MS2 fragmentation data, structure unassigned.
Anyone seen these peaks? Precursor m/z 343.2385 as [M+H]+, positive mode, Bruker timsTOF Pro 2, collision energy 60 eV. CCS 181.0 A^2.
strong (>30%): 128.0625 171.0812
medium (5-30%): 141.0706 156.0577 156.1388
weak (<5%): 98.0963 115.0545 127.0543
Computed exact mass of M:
342.2307
Determine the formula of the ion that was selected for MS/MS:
C21H31N2O2+
Annotate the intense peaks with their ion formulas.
171.0812 C12H11O+, 156.1388 C9H18NO+, 156.0577 C11H8O+, 141.0706 C11H9+, 128.0625 C10H8+
m/z 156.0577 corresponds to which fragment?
C11H8O+
Product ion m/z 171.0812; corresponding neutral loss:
C9H20N2O
Deduce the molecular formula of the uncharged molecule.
C21H30N2O2
Note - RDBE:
8
Substructure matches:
alcohol, methoxy, secondary amine, tertiary amine, benzene ring, piperidine
Give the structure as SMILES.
c1(CNCC2CCN(CC(C)O)CC2)ccc2cc(OC)ccc2c1
